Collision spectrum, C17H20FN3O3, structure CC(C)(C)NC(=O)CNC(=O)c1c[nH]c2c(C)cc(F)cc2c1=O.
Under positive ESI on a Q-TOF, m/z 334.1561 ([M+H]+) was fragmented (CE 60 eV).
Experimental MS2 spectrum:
> 204.046 999 (C11H7FNO2+)
> 148.057 483 (C9H7FN+)
> 176.052 312 (C10H7FNO+)
> 160.057 150 (C10H7FN+)
> 101.039 79
> 121.046 41
> 128.050 34
Collision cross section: 183.6
